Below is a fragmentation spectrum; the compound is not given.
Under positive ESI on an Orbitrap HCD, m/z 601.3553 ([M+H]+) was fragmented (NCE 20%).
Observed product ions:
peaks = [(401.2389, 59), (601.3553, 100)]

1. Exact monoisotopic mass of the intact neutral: 600.3483
2. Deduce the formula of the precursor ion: C27H49N6O9+
3. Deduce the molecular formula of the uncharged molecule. C27H48N6O9
4. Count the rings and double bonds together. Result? 7
5. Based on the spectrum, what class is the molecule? Phenylpropanoids and polyketides > Macrolactams
6. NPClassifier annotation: Amino acids and Peptides > Oligopeptides
7. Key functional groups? lactam
8. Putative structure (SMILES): O=C1CCC(=O)N(O)CCCCCNC(=O)CCC(=O)N(O)CCCCCNC(=O)CCC(=O)N(O)CCCCCN1
9. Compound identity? Nocardamine
